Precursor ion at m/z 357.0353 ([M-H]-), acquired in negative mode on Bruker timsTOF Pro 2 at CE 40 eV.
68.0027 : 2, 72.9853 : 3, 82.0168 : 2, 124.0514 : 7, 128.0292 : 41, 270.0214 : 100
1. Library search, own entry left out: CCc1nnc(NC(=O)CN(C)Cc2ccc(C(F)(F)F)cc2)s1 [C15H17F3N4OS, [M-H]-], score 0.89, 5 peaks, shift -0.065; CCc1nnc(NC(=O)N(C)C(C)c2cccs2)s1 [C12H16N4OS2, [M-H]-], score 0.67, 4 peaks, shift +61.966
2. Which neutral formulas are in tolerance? C14H16Cl2N4OS (+1.1 ppm), C19H15ClO3S (-1.3 ppm), C12H6F4N6O3 (-3.3 ppm), C7H18ClF2N4O4PS (-4.8 ppm), C12H9F3N6O2S (-9.5 ppm); 157 CHNOPSFCl formulas within 10 ppm
3. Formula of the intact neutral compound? C14H16Cl2N4OS
4. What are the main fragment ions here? 128.0292 C4H6N3S-
5. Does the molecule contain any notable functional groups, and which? amide, tertiary amine, benzene ring, aryl chloride
6. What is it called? 2-{[(2,4-dichlorophenyl)methyl](methyl)amino}-N-(5-ethyl-1,3,4-thiadiazol-2-yl)acetamide
7. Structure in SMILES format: CCc1nnc(NC(=O)CN(C)Cc2ccc(Cl)cc2Cl)s1
